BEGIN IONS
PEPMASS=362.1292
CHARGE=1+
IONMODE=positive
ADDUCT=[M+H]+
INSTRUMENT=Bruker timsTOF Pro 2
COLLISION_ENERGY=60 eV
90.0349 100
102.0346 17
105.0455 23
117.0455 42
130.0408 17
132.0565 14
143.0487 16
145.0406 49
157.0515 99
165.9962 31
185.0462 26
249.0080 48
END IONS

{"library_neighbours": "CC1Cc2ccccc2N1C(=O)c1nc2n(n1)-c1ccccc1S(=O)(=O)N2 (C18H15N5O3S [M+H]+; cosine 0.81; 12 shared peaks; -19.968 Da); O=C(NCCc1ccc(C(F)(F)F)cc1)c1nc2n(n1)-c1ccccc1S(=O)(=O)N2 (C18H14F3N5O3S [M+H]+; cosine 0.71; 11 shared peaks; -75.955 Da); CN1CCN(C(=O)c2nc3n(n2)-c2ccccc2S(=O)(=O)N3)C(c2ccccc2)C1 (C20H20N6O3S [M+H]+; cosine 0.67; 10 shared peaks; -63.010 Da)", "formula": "C16H19N5O3S", "precursor_ion": "C16H20N5O3S+", "rdbe": "10", "smiles": "O=C(NC1CCCCCC1)c1nc2n(n1)-c1ccccc1S(=O)(=O)N2"}
